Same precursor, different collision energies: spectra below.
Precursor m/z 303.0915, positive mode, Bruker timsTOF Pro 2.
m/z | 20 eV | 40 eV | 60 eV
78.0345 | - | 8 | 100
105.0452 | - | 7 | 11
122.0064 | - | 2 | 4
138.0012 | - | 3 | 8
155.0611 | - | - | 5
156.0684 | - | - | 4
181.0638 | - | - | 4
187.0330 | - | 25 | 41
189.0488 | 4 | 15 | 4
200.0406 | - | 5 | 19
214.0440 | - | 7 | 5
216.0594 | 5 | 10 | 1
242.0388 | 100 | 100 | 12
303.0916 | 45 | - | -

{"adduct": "[M+H]+", "fragments": "242.0388 C12H8N3OS+; 200.0406 C11H8N2S+", "formula": "C14H14N4O2S", "smiles": "O=C(NCCO)Nc1c(-c2cccs2)nc2ccccn12", "name": "3-(2-hydroxyethyl)-1-[2-(thiophen-2-yl)imidazo[1,2-a]pyridin-3-yl]urea"}
